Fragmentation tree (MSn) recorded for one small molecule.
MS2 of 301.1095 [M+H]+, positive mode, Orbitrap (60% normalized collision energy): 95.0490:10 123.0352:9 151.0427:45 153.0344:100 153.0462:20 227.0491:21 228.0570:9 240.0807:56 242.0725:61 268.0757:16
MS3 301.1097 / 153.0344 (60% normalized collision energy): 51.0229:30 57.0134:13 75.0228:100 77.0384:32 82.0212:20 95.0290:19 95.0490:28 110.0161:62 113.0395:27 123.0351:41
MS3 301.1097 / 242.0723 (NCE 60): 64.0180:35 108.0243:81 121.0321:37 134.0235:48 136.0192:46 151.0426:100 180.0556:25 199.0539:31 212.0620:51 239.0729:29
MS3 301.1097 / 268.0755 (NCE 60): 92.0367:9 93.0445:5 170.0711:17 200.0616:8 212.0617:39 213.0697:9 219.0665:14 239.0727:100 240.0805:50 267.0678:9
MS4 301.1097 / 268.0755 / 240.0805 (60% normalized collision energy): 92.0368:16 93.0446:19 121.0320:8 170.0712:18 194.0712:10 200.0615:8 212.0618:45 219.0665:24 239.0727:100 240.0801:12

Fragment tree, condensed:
C15H14FN4O2+, minus C7H8N4 gives C8H6FO2+
C15H14FN4O2+, minus CH5O gives C14H9FN4O+, minus CO gives C13H9FN4+
{"formula": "C15H13FN4O2", "smiles": "Fc1cc(C(=O)Nc2cccn3c(C)nnc23)ccc1OC", "name": "3-FLUORO-4-METHOXY-N-{3-METHYL-[1,2,4]TRIAZOLO[4,3-A]PYRIDIN-8-YL}BENZAMIDE"}
